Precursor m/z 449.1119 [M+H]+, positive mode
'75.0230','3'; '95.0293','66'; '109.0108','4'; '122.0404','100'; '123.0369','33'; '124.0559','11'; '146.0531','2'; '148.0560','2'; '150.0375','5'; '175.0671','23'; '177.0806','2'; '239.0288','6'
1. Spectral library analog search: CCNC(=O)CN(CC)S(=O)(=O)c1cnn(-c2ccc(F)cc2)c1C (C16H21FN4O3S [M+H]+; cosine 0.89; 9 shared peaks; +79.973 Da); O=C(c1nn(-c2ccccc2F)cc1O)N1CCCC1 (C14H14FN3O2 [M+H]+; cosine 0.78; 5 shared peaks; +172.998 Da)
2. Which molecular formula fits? C20H21FN4O3S2
3. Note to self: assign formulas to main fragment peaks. 239.0288 C10H8FN2O2S+, 175.0671 C10H8FN2+, 150.0375 C8H8NS+, 109.0108 C6H5S+, 95.0293 C6H4F+
4. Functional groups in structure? amide, sulfonamide, thioether, benzene ring, pyrazole, aryl fluoride
5. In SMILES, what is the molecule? CSc1ccccc1NC(=O)CN(C)S(=O)(=O)c1cnn(-c2ccc(F)cc2)c1C
6. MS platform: Bruker timsTOF Pro 2
7. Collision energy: 60 eV
8. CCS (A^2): 198.5
